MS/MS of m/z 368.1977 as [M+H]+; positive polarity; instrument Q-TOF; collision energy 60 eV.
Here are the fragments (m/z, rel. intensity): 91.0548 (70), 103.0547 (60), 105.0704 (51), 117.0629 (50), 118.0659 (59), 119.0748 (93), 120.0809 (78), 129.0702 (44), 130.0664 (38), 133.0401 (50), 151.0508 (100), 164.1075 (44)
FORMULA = C21H25N3O3
SMILES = n1ccc(CNC(=O)N2CCOC(c3ccccc3)C2)cc1OCC1CC1
